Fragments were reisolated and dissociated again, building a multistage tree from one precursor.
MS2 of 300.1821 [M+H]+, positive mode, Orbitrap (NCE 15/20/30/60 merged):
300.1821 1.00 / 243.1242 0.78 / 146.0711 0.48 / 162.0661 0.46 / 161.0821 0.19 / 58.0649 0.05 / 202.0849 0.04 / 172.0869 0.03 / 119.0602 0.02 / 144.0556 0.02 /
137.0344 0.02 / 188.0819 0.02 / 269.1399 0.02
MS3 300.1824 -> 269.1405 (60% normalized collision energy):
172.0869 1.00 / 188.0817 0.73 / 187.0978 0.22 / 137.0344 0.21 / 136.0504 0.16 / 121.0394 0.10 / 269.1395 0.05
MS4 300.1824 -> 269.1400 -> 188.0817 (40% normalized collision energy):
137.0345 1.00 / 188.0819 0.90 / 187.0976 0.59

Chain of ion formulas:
C16H22N5O+ -(CH5N)-> C15H17N4O+ -(C5H7N)-> C10H10N3O+
{"formula": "C16H21N5O", "smiles": "CN1CCN(c2ccc(-c3noc(CC4CC4)n3)cn2)CC1"}
